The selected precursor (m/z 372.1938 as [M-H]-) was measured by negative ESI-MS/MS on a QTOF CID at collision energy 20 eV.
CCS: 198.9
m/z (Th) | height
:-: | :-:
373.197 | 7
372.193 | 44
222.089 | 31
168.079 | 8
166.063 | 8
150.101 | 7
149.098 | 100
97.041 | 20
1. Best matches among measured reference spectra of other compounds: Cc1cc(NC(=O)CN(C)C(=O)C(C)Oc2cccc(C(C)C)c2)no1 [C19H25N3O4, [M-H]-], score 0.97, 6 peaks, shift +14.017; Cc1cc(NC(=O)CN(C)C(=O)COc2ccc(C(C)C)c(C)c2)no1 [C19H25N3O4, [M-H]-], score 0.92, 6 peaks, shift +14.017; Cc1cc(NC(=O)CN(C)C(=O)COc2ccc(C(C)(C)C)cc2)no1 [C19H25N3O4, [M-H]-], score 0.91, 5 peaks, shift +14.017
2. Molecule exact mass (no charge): 373.2002
3. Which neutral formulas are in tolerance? C20H27N3O4 (+2.5 ppm), C11H26F3N9S (+7.2 ppm), C14H32ClN3O6 (+8.3 ppm); 53 CHNOPSFCl formulas within 10 ppm
4. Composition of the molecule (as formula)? C20H27N3O4
5. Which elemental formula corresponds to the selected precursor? C20H26N3O4-
6. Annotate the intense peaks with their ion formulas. 222.089 C10H12N3O3-; 168.079 C7H10N3O2-; 166.063 C7H8N3O2-; 149.098 C10H13O-; 97.041 C4H5N2O-
7. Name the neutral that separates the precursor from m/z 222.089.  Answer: C10H14O
8. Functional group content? amide, benzene ring
9. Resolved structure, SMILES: Cc1cc(NC(=O)CN(C)C(=O)C(C)Oc2ccc(C(C)(C)C)cc2)no1
